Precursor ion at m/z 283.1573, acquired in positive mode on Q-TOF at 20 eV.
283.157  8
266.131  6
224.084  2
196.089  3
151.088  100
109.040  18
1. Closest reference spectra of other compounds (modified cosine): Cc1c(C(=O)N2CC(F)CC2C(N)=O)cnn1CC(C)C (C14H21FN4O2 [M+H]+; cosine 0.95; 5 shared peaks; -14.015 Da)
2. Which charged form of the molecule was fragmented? [M+H]+
3. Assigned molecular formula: C13H19FN4O2
4. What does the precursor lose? H3N (ammonia) to 266.131
5. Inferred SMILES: Cc1c(C(=O)N2CC(F)CC2C(N)=O)cnn1C(C)C
